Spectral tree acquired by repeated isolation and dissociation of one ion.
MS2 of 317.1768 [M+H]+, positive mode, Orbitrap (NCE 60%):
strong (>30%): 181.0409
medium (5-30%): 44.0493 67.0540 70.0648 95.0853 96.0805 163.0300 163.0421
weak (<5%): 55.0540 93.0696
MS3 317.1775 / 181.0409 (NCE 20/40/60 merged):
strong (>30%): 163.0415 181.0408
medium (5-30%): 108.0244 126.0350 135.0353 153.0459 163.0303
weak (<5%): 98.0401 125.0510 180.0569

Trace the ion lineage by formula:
C17H22FN4O+, minus C6H17FN2 gives C11H5N2O+
1. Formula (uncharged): C17H21FN4O
2. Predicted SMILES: CN1CCC2(CCCN2C(=O)c2cc(F)cc3[nH]cnc23)CC1
